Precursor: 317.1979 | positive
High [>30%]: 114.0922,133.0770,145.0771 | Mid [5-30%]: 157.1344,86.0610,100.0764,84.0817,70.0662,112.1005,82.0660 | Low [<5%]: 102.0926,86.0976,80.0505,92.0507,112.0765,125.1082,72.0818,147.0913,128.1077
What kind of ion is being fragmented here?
[M+H]+
What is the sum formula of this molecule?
C17H24N4O2
Please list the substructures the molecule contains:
lactam, methoxy, tertiary amine, pyridine, imidazole
SMILES:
COCCN1CCCN(Cc2cnc3ccc(C)cn23)CC1=O
Compound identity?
1-(2-methoxyethyl)-4-({6-methylimidazo[1,2-a]pyridin-3-yl}methyl)-1,4-diazepan-2-one
Instrument:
Bruker timsTOF Pro 2
CE:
40 eV
Collision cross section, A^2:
173.3
